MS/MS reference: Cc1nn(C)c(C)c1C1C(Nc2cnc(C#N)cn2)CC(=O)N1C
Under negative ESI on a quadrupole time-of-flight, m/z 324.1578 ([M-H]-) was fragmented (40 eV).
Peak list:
119.0371	100
92.0248	26
198.0372	8
184.0211	7
197.0287	7
324.1578	6
CCS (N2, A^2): 186.8
